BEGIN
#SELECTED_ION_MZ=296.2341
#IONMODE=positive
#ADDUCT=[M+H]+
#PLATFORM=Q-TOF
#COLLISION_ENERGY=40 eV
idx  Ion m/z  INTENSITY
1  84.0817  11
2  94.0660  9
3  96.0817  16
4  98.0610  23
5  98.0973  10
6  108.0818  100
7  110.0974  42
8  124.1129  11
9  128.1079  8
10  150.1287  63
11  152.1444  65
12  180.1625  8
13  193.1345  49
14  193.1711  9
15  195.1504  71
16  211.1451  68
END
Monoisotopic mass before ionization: 295.2260. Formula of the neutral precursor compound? C16H29N3O2. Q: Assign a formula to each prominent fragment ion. 211.1451 C11H19N2O2+, 195.1504 C11H19N2O+, 152.1444 C10H18N+, 150.1287 C10H16N+, 108.0818 C7H10N+. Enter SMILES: O=C(CN1CCC(O)(CN2CCCCC2)CC1)NC1CC1.
